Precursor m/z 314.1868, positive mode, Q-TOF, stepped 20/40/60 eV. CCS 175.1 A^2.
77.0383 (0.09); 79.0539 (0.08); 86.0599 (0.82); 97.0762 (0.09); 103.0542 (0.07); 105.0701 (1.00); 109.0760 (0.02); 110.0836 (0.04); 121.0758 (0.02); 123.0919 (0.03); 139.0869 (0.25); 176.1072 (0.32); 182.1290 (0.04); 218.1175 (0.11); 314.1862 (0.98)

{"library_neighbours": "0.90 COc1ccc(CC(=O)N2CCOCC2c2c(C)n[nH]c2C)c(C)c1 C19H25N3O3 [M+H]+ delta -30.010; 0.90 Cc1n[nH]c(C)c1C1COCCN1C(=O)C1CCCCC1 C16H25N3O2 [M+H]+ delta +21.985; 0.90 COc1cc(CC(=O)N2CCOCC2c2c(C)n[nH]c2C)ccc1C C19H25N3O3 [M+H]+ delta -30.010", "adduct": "[M+H]+", "formula": "C18H23N3O2", "fragments": "218.1175 C13H16NO2+, 176.1072 C11H14NO+, 139.0869 C7H11N2O+, 105.0701 C8H9+, 86.0599 C4H8NO+", "diagnostic_ions": "77.0383 = phenyl", "smiles": "Cc1ccccc1CC(=O)N1CCOCC1c1c(C)n[nH]c1C"}
